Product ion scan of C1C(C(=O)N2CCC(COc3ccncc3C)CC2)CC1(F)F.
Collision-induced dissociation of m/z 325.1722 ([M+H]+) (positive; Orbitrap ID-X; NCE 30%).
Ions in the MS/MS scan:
5-30% | 110.0598 [C6H8NO+]
above 30% of base peak | 98.0960 [C6H12N+], 216.1196 [C11H16F2NO+]
